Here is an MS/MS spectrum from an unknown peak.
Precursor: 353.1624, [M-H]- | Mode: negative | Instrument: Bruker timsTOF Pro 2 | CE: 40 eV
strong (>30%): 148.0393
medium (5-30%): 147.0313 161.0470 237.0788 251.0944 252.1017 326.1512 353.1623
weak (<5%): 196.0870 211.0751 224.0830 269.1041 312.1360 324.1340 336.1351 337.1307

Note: [M-H]- assumed; M = 353.1624 + 1.0073 = 354.1697 Da.
Mass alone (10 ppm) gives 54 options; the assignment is C19H22N4O3, error +1.4 ppm, RDBE 11.
Observed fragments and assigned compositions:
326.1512 C18H20N3O3-, loss of hydrogen cyanide (CHN)
312.1360 C17H18N3O3-, loss of acetonitrile (C2H3N)
251.0944 C14H11N4O-, loss of C5H10O2
237.0788 C13H9N4O-, loss of C6H12O2
161.0470 C7H5N4O-, loss of C12H16O2
147.0313 C6H3N4O-, loss of C13H18O2
Cleavage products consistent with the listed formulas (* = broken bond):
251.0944 *Cc1cccc(CNc2ncnc3onc(C)c23)c1
237.0788 *c1cccc(CNc2ncnc3onc(C)c23)c1
161.0470 *CNc1ncnc2onc(C)c12
147.0313 *Nc1ncnc2onc(C)c12
The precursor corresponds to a C19H22N4O3 species with structure O(Cc1cccc(CNc2ncnc3onc(C)c23)c1)C1CCOCC1.
